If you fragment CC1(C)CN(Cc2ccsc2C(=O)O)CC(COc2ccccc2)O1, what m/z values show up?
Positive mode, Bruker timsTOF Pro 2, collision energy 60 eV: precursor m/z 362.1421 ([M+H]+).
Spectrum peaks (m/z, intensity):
above 30% of base peak: [85.0113 [C4H5S+]	141.0011 [C6H5O2S+]]
5-30%: [84.0815 [C5H10N+]	97.0113 [C5H5S+]	113.0061 [C5H5OS+]	138.9854 [C6H3O2S+]]
below 5%: [77.0395 [C6H5+]	105.0705 [C8H9+]	107.0495 [C7H7O+]	110.9908 [C5H3OS+]	125.0063 [C6H5OS+]]
